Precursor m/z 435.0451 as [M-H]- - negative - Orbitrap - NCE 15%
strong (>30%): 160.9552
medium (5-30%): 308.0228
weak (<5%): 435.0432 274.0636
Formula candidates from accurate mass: C19H18Cl2N4O2S (-0.9 ppm), C10H21F4N2O6PS2 (+2.1 ppm), C18H6F6N6O (+3.8 ppm), C16H17N6O3PS2 (-4.0 ppm); 183 CHNOPSFCl formulas within 5 ppm
Formula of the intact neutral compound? C19H18Cl2N4O2S
SMILES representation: CSc1nnc(CNC(=O)COc2ccc(Cl)cc2Cl)n1-c1cccc(C)c1
